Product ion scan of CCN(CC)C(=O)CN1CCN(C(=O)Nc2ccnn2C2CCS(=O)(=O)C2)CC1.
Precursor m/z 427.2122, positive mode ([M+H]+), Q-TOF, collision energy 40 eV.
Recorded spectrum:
99.092   100 [C5H11N2+]
110.036   17 [C4H4N3O+]
119.017   24 [C4H7O2S+]
125.072   4 [C6H9N2O+]
200.177   58 [C10H22N3O+]
228.044   86
326.129   45 [C13H20N5O3S+]
CCS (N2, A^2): 199.8
